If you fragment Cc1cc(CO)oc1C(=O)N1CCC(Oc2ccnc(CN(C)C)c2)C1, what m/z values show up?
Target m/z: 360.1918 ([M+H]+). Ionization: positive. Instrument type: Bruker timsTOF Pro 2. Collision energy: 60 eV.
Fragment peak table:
strong (>30%): 83.050 [C5H7O+] 139.040 [C7H7O3+]
medium (5-30%): 96.045 [C5H6NO+] 108.045 [C6H6NO+] 153.102 [C8H13N2O+]
weak (<5%): 109.028 [C6H5O2+] 151.087 [C8H11N2O+]
